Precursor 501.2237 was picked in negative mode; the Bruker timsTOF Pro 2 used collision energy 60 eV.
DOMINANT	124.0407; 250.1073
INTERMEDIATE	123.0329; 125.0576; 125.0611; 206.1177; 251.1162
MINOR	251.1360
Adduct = [2M-H]-
Neutral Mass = 251.1158
Formula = C13H17NO4
Fragments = 250.1073 C13H16NO4-; 206.1177 C12H16NO2-; 125.0611 C7H9O2-; 124.0407 C6H6NO2-; 123.0329 C6H5NO2-
Smiles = Cc1occc1C(=O)NC1CCC(C(=O)O)CC1
